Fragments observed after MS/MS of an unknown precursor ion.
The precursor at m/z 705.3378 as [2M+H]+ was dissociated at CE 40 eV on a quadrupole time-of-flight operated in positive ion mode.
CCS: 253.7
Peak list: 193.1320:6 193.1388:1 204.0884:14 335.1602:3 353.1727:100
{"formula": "C18H20N6O2", "smiles": "c12ncccn1nc(CC(=O)N1CCNC(c3ccccc3OC)C1)n2", "name": "1-[3-(2-methoxyphenyl)piperazin-1-yl]-2-{[1,2,4]triazolo[1,5-a]pyrimidin-2-yl}ethan-1-one"}
